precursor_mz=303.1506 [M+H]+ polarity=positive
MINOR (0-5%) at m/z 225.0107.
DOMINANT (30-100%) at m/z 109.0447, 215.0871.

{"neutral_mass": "302.1431", "formula": "C17H19FN2O2", "smiles": "CC(NCc1ccc(OCc2ccccc2F)cc1)C(N)=O", "name": "Priralfinamide", "instrument": "Orbitrap ID-X", "collision_energy": "15% (normalized)"}
